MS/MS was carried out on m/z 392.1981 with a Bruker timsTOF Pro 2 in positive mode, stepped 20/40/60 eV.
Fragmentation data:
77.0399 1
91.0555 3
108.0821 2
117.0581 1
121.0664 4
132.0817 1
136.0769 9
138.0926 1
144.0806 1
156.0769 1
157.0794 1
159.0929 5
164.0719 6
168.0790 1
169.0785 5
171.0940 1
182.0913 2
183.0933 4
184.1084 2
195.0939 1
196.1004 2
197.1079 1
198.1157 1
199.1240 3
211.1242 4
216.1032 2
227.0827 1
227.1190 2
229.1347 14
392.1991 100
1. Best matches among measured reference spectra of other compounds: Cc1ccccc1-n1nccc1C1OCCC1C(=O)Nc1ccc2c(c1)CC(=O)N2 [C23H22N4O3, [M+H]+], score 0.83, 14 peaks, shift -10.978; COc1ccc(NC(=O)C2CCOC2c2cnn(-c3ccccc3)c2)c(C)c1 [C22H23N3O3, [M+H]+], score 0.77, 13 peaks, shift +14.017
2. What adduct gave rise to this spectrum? [M+H]+
3. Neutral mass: 391.1896
4. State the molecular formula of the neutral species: C23H25N3O3
5. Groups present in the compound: amide; phenol; benzene ring; pyrazole
6. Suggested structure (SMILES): Cc1ccccc1-n1nccc1C1OCCC1C(=O)Nc1ccc(C)c(O)c1C
